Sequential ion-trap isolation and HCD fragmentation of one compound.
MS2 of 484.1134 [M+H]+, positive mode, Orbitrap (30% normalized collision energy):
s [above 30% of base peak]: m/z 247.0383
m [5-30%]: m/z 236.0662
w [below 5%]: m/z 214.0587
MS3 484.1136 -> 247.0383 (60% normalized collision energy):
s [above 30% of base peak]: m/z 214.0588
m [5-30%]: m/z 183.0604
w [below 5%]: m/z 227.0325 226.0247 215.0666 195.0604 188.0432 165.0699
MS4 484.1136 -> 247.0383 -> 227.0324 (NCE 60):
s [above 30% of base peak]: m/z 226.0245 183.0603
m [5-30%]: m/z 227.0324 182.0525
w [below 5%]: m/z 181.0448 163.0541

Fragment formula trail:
C24H20F2N3O4S+ -(C10H11N3O4)-> C14H9F2S+ -(FH)-> C14H8FS+
1. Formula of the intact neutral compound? C24H19F2N3O4S
2. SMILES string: O=C1c2c(O)c(=O)ccn2N(C2c3ccccc3SCc3c2ccc(F)c3F)C2COCCN12
3. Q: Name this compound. Baloxavir
